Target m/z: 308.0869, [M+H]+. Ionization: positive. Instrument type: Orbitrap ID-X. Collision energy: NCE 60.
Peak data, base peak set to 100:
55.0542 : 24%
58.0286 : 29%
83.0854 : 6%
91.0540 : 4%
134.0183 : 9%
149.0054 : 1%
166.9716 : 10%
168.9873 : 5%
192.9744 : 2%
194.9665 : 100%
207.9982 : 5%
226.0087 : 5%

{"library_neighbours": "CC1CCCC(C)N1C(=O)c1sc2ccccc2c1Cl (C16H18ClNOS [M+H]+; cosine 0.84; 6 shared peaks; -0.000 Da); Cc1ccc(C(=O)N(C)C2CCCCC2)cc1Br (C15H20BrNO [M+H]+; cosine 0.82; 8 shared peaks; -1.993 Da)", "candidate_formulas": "C8H14ClN7O4 (+0.1 ppm), C16H18ClNOS (-0.5 ppm), C11H15F2N3O3S (-1.9 ppm), C13H16ClF2NO3 (+3.1 ppm), C12H16F2NO4P (+3.7 ppm); 24 CHNOPSFCl formulas within 5 ppm", "formula": "C16H18ClNOS", "smiles": "CN(C(=O)c1sc2ccccc2c1Cl)C1CCCCC1"}
